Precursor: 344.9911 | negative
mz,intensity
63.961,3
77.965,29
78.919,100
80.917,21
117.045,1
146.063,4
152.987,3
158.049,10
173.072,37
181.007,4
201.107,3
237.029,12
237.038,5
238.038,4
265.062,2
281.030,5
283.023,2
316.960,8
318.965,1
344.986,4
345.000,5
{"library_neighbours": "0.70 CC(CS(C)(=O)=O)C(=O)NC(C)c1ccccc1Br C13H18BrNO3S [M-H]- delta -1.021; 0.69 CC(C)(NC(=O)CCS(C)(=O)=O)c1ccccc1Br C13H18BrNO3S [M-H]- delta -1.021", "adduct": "[M-H]-", "neutral_mass": "345.9987", "formula": "C12H15BrN2O3S", "neutral_losses": "C2H4 (ethylene) to 316.960", "smiles": "S(N)(=O)(=O)c1cc(C(=O)N(C)C2CCC2)ccc1Br", "instrument": "Bruker timsTOF Pro 2", "collision_energy": "40 eV", "ccs": "170.3"}
